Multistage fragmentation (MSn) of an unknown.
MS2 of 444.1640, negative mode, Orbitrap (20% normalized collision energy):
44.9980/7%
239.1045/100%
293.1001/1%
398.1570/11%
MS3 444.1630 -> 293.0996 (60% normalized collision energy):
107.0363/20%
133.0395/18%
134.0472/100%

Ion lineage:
C19H22N7O6- -(C8H9NO2)-> C11H13N6O4-
- State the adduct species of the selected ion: [M+HCOO]-
- Formula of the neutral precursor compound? C18H21N7O4
- Assign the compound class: Nucleosides, nucleotides, and analogues / Purine nucleosides
- SMILES: CNC(=O)C1OC(n2cnc3c(NCc4ccc(N)cc4)ncnc32)C(O)C1O
- Known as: Ab-meca
